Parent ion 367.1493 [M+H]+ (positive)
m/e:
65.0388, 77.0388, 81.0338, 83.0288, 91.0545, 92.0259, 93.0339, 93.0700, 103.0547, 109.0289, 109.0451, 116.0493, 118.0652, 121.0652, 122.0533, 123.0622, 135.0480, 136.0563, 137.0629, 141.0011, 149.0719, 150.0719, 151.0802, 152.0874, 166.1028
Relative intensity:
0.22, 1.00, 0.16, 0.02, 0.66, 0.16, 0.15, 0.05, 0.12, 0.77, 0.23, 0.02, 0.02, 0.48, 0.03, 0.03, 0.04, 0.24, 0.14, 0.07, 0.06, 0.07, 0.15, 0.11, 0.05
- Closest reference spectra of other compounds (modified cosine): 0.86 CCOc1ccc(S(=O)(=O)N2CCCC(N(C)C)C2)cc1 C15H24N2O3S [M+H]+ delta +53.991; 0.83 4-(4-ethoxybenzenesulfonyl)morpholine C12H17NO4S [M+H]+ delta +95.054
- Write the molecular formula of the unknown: C18H23FN2O3S
- Fragment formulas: 121.0652 C8H9O+; 91.0545 C7H7+; 77.0388 C6H5+
- Are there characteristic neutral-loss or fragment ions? 109.0451 = fluorobenzyl; 91.0545 = benzyl/tropylium; 77.0388 = phenyl
- Calc. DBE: 8
- What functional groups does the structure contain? tertiary amine, sulfonamide, benzene ring, aryl fluoride
- Exam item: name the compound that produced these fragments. N-[2-(dimethylamino)-2-(3-fluorophenyl)ethyl]-4-ethoxybenzene-1-sulfonamide
- Tentative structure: c1(S(=O)(=O)NCC(c2cccc(F)c2)N(C)C)ccc(OCC)cc1
- Which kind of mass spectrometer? Bruker timsTOF Pro 2
- Collision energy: 60 eV
- Collision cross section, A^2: 188.5
